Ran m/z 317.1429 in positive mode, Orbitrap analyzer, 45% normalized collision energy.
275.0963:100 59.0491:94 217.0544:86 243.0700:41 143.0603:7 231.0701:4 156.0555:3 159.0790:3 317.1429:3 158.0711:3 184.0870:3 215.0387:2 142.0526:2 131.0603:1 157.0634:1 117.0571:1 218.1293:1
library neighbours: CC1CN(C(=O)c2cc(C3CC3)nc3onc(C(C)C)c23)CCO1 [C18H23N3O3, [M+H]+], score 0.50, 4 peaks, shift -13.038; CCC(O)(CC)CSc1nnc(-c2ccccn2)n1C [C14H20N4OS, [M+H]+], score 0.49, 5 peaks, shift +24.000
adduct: [M+H]+
formula: C16H20N4OS
precursor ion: C16H21N4OS+
neutral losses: C3H6 (propene) to 275.0963
smiles: COCCn1c(SC(C)C)nnc1-c1c[nH]c2ccccc12
